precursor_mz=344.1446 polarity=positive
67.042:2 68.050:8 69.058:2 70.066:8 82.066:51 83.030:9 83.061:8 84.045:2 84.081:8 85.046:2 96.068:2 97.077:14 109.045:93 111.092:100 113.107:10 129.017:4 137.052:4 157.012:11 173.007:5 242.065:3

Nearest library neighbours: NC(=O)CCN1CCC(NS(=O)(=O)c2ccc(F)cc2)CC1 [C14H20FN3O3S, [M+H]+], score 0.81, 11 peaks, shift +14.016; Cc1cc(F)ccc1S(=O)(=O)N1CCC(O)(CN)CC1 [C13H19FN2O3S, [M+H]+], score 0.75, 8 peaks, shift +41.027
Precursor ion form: [M+H]+
Neutral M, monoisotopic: 343.1366
Anyone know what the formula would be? C15H22FN3O3S
Major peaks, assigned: 157.012 C7H6FOS+, 113.107 C6H13N2+, 111.092 C6H11N2+, 109.045 C7H6F+, 97.077 C5H9N2+, 83.061 C4H7N2+, 82.066 C5H8N+, 70.066 C4H8N+
Candidate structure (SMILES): CNC(=O)CN1CCCN(S(=O)(=O)c2cc(C)cc(F)c2)CC1
What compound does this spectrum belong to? 2-[4-(3-fluoro-5-methylbenzenesulfonyl)-1,4-diazepan-1-yl]-N-methylacetamide
MS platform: Bruker timsTOF Pro 2
Energy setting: 60 eV
Collision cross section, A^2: 181.0
